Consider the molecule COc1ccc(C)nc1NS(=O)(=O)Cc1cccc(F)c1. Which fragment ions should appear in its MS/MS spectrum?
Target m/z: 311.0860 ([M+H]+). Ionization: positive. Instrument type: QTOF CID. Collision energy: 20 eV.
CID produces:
109.045 56
121.053 4
137.071 14
138.079 87
185.039 72
187.035 5
247.125 100
311.086 68
